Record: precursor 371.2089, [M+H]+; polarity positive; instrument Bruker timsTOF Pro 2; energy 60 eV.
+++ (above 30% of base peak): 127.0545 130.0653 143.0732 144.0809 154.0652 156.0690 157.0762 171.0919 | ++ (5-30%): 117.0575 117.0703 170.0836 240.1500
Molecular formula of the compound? C20H26N4O3
Molecular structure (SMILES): CCOC(=O)C(N)C(=O)N1Cc2cnn(-c3ccccc3)c2CC(C)(C)C1
